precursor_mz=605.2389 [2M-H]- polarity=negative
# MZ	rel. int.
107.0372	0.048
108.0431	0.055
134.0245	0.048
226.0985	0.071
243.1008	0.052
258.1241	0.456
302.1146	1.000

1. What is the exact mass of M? 303.1219
2. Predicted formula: C15H17N3O4
3. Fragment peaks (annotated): 302.1146 C15H16N3O4-, 258.1241 C14H16N3O2-, 226.0985 C13H12N3O-, 134.0245 C7H4NO2-
4. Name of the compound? 3-methoxy-4-[3-(1-methyl-1H-pyrazol-4-yl)propanamido]benzoic acid
5. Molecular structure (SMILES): COc1cc(C(=O)O)ccc1NC(=O)CCc1cnn(C)c1
6. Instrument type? Bruker timsTOF Pro 2
7. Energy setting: 40 eV
8. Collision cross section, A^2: 249.6
